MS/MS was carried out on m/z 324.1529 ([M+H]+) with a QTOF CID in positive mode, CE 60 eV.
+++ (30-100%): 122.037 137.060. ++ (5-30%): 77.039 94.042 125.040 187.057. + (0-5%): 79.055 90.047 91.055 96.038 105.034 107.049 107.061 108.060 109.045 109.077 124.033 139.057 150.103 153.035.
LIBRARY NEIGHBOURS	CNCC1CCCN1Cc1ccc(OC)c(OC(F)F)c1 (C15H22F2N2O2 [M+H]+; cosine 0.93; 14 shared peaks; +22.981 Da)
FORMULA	C16H19F2N3O2
FRAGMENTS	187.057 C9H9F2O2+; 150.103 C8H12N3+; 137.060 C8H9O2+; 125.040 C7H6FO+; 91.055 C7H7+
SMILES	COc1ccc(CN(C)c2nc(C)cc(C)n2)cc1OC(F)F
